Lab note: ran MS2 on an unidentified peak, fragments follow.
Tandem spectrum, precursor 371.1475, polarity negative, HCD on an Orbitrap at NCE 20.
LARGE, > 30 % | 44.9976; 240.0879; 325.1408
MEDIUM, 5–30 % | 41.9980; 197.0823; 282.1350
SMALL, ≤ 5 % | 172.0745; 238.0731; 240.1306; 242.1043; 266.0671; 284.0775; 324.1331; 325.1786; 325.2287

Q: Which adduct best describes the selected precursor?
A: [M+HCOO]-
Q: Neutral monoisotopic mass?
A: 326.1491
Q: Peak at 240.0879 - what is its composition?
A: C12H10N5O-
Q: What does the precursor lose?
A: CH2O2 (formic acid from the adduct) to 325.1408
Q: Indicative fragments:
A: 41.9980 = cyanate
Q: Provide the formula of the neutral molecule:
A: C16H18N6O2
Q: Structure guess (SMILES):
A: CC(C)NC(=O)Cc1nnc2cc(-c3nc(C4CC4)no3)ccn12
Q: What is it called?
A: 2-[7-(3-CYCLOPROPYL-1,2,4-OXADIAZOL-5-YL)-[1,2,4]TRIAZOLO[4,3-A]PYRIDIN-3-YL]-N-(PROPAN-2-YL)ACETAMIDE
